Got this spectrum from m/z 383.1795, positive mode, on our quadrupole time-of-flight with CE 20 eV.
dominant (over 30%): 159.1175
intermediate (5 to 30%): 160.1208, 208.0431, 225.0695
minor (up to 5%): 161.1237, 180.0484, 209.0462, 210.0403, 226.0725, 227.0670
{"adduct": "[M+H]+", "formula": "C22H26N2O2S", "precursor_ion": "C22H27N2O2S+", "fragments": "225.0695 C10H13N2O2S+; 208.0431 C10H10NO2S+; 159.1175 C12H15+", "rdbe": "11", "smiles": "CC(=O)Nc1ccc(SCC(=O)NC(C)c2ccc3c(c2)CCCC3)cc1"}
